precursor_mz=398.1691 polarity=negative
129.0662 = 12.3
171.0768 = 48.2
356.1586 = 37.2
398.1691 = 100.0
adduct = [M-H]-
formula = C19H24F3N3O3
groups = amide, alcohol, tertiary amine, benzene ring, pyrrolidine, trifluoromethyl
smiles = CC(=O)N1CC(O)CC1C(=O)NC1CN(CC(F)(F)F)CC1c1ccccc1
instrument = Orbitrap ID-X
collision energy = NCE 20
